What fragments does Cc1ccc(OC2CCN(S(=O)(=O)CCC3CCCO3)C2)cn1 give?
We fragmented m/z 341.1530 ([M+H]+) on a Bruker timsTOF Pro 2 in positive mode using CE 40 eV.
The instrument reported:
{{79.0544, 3} "C6H7+" | {81.0700, 17} "C6H9+" | {82.0653, 3} "C5H8N+" | {97.0655, 7} "C6H9O+" | {110.0608, 100} "C6H8NO+" | {120.9959, 2} "C3H5O3S+" | {163.0428, 2} "C6H11O3S+"}
CCS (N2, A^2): 178.7
